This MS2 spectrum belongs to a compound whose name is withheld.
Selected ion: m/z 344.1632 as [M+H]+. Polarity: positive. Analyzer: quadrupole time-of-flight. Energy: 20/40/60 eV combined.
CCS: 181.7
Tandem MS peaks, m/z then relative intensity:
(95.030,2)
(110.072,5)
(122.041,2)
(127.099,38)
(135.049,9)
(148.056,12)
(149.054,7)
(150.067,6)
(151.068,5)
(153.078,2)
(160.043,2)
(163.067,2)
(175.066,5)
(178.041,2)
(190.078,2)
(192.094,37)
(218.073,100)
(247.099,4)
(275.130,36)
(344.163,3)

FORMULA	C16H18FN7O
SMILES	Cc1cc(NC(=O)NCCCn2ccnn2)nn1-c1cccc(F)c1
